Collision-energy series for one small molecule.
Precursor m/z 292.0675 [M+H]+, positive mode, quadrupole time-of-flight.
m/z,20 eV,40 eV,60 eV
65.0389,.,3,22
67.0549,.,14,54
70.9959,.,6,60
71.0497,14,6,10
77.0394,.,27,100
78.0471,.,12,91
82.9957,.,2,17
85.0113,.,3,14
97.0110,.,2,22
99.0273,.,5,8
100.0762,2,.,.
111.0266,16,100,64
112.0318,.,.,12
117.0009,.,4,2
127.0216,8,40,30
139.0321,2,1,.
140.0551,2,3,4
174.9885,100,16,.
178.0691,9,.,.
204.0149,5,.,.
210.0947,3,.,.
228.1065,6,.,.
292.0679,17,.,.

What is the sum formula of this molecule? C11H17NO4S2. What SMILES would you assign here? COCC1(O)CN(S(=O)(=O)c2cc(C)sc2C)C1. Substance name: 1-[(2,5-dimethylthiophen-3-yl)sulfonyl]-3-(methoxymethyl)azetidin-3-ol.
